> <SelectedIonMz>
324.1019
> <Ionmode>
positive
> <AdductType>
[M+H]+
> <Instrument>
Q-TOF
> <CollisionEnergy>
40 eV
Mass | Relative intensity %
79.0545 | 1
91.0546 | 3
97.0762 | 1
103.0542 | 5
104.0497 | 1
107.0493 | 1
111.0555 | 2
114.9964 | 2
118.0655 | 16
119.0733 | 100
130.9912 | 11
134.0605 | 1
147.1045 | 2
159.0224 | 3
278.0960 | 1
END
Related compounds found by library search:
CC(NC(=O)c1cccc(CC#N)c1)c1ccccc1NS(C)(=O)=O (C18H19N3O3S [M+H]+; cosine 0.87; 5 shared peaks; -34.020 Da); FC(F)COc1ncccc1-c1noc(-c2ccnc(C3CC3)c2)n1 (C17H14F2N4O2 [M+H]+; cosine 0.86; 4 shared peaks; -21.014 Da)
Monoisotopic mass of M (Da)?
323.0940
Write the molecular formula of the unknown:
C14H17N3O4S
Fragment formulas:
159.0224 C5H7N2O2S+, 130.9912 C3H3N2O2S+, 119.0733 C8H9N+, 118.0655 C8H8N+, 103.0542 C8H7+
Characteristic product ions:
91.0546 = benzyl/tropylium
Tentative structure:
CCn1nccc1S(=O)(=O)NC(Cc1ccccc1)C(=O)O
